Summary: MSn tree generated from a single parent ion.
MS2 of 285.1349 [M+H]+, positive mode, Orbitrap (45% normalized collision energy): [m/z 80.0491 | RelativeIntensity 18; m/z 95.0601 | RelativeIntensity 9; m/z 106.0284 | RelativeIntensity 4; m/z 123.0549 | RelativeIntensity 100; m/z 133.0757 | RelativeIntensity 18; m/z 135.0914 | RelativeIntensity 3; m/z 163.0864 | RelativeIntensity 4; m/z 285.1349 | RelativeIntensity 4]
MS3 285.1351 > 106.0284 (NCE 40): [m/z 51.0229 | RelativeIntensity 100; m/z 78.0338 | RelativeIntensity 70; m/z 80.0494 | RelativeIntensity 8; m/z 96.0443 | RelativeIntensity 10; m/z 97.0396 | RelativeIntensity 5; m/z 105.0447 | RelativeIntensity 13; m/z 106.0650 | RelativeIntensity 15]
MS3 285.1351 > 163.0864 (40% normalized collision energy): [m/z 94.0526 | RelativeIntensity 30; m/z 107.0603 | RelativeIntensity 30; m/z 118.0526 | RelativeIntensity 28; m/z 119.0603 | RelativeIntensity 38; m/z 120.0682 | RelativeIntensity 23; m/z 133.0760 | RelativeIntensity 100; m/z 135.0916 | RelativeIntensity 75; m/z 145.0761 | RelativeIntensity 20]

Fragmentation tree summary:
C15H17N4O2+ -(C9H13N3O)-> C6H4NO+
C15H17N4O2+ -(C6H6N2O)-> C9H11N2O+
Molecular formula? C15H16N4O2. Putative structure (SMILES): O=C(NC1(c2ncccn2)CCOCC1)c1ccncc1.
